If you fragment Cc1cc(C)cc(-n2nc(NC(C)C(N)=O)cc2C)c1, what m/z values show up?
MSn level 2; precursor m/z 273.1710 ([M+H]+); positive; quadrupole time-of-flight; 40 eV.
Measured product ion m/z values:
105.071(5) = C8H9+; 130.067(3); 144.082(8); 145.089(15); 146.095(9); 158.097(15); 161.108(9); 169.078(4) = C11H9N2+; 170.086(12) = C11H10N2+; 172.102(3) = C11H12N2+; 184.102(4) = C12H12N2+; 185.108(15) = C12H13N2+; 186.116(8) = C12H14N2+; 198.103(4) = C12H12N3+; 212.120(2) = C13H14N3+; 213.126(2); 228.150(100) = C14H18N3+
